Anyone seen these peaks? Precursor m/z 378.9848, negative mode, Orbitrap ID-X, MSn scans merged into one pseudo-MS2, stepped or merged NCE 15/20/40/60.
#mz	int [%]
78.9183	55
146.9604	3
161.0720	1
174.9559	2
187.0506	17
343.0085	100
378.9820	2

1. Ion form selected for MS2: [M+Cl]-
2. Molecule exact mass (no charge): 344.0160
3. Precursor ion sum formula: C16H13BrClN2O2-
4. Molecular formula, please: C16H13BrN2O2
5. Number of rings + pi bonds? 11
6. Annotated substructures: amide, lactam, benzene ring, aryl bromide
7. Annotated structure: c1cc(NC(=O)c2cccc(Br)c2)cc2c1N(C)C(=O)C2
